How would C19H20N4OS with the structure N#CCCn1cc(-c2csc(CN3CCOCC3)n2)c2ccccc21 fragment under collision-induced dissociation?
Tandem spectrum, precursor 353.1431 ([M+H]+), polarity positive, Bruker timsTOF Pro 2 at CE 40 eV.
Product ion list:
masses = [70.066, 100.076, 186.038, 212.040, 213.048, 225.049, 226.056, 228.052, 233.095, 239.064, 266.075, 268.072]
heights = [39, 782, 262, 49, 134, 507, 1000, 62, 65, 108, 485, 37]
ann = ["C4H8N+", "C5H10NO+", "", "C12H8N2S+", "C12H9N2S+", "C13H9N2S+", "C13H10N2S+", "", "", "C14H11N2S+", "C15H12N3S+", ""]
